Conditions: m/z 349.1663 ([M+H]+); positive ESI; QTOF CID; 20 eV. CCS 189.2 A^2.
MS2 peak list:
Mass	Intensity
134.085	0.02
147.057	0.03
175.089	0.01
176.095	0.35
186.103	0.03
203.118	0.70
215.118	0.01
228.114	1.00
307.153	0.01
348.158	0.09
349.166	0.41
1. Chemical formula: C20H20N4O2
2. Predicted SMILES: n1nc(C(C)Nc2ccc3c(c2)CCN3C(C)=O)oc1-c1ccccc1
3. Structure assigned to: 1-(5-{[1-(5-phenyl-1,3,4-oxadiazol-2-yl)ethyl]amino}-2,3-dihydro-1H-indol-1-yl)ethan-1-one
